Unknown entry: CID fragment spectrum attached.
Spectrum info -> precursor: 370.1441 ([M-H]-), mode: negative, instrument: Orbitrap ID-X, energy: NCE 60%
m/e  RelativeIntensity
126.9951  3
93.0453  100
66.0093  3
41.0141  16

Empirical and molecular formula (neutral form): C19H22ClN5O
Output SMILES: N#CNC(=NCCCCCCOc1ccc(Cl)cc1)Nc1ccncc1
Structure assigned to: 1-[6-(4-chlorophenoxy)hexyl]-2-cyano-3-pyridin-4-ylguanidine
